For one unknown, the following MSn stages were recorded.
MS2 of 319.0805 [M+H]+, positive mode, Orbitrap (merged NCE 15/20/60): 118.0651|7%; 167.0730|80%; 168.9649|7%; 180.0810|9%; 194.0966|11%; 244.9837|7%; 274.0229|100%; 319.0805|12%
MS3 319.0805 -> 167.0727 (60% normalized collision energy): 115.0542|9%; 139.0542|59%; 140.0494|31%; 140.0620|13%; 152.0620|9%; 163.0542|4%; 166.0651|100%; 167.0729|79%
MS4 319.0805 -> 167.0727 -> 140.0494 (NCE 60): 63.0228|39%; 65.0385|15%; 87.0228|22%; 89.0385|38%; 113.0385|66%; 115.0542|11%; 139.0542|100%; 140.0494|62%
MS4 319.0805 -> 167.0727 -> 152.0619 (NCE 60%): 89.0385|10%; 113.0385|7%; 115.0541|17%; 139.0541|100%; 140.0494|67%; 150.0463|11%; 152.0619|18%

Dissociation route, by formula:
C16H20BrN2+ -(C4H11BrN)-> C12H9N+ -(C2H3)-> C10H6N+
C16H20BrN2+ -(C4H11BrN)-> C12H9N+ -(HN)-> C12H8+
{"formula": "C16H19BrN2", "class": "Organoheterocyclic compounds > Pyridines and derivatives > Pheniramines", "smiles": "CN(C)CCC(c1ccc(Br)cc1)c1ccccn1", "name": "Brompheniramine"}
